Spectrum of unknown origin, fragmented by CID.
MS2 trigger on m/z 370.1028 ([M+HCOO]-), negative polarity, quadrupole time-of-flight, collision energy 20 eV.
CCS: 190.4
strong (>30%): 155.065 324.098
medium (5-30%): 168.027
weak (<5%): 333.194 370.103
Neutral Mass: 325.1060
Precursor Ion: C16H18F2N3O3S-
Fragments: 324.098 C15H16F2N3OS-, 168.027 C8H4F2NO-, 155.065 C7H11N2S-
Neutral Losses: CH2O2 (formic acid from the adduct) to 324.098
Formula: C15H17F2N3OS
Smiles: CCc1nc(C(C)NC(=O)NCc2cc(F)cc(F)c2)cs1
